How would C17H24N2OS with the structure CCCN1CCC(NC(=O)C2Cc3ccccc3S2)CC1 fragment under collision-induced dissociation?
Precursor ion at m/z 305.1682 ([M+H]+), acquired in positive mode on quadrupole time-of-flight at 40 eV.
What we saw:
strong (>30%): 126.1285 [C8H16N+] 135.0269 [C8H7S+]
medium (5-30%): 72.0811 [C4H10N+] 84.0811 [C5H10N+] 98.0970 [C6H12N+] 246.0940 [C14H16NOS+] 305.1674 [C17H25N2OS+]
weak (<5%): 91.0549 [C7H7+] 124.1129 [C8H14N+]
Ion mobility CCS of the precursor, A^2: 172.8
